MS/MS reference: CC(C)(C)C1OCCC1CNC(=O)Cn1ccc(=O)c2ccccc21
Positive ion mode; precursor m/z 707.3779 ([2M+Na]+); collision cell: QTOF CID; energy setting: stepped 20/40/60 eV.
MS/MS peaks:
#m/z,relative abundance,assignment
290.179,5,
290.189,14,
365.184,100,C20H26N2NaO3+
